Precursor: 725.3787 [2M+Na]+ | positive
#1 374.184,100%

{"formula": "C21H25N3O2", "fragments": "374.184 C21H25N3NaO2+", "instrument": "Bruker timsTOF Pro 2", "collision_energy": "20/40/60 eV combined", "ccs": "273.2"}
